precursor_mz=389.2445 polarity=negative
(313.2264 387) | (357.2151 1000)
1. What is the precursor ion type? [M-H]-
2. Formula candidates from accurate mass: C22H34N2O4 (-0.2 ppm), C22H40ClFS (-1.4 ppm), C17H35ClN6O2 (+2.0 ppm), C19H35FN2O5 (-3.1 ppm), C15H31F5N6 (-3.2 ppm); 19 CHNOPSFCl formulas within 5 ppm
3. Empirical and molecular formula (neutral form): C22H34N2O4
4. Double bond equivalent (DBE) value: 7
5. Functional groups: ester; amide; methoxy; benzene ring
6. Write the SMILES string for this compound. COC(=O)C(CC(C)C)NC(=O)CCCNC(=O)c1ccc(C(C)(C)C)cc1
7. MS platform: Orbitrap ID-X
8. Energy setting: 20% (normalized)
